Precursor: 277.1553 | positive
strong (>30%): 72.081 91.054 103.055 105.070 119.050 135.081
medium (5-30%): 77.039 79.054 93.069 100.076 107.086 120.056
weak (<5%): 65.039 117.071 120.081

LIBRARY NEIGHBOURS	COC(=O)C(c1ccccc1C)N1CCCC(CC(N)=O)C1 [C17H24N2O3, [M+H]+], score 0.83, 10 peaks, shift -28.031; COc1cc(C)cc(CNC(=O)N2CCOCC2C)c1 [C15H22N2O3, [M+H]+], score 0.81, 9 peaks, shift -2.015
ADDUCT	[M+H-NH3]+
CANDIDATE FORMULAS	C8H23N9OS (-0.2 ppm), C15H23N3O3 (+2.2 ppm), C14H28ClNO3 (-4.1 ppm), C10H24ClN7O (+5.1 ppm), C12H27N3O3S (-9.3 ppm); 13 CHNOPSFCl formulas within 10 ppm
FORMULA	C15H23N3O3
FRAGMENTS	135.081 C9H11O+, 105.070 C8H9+, 91.054 C7H7+
NAME	3-[({[4-(methoxymethyl)phenyl]methyl}carbamoyl)amino]-2,2-dimethylpropanamide
SMILES	COCc1ccc(CNC(=O)NCC(C)(C)C(N)=O)cc1
INSTRUMENT	Bruker timsTOF Pro 2
COLLISION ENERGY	40 eV
CCS	165.7
